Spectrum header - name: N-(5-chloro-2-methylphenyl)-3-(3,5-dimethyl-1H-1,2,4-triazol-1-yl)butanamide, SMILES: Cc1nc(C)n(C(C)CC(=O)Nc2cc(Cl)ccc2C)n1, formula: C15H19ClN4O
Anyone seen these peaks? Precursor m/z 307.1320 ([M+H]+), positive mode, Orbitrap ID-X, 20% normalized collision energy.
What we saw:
98.0712 | 74 (C4H8N3+); 166.0976 | 8 (C8H12N3O+); 168.0212 | 21 (C8H7ClNO+); 210.0682 | 38 (C11H13ClNO+); 307.1325 | 100 (C15H20ClN4O+)
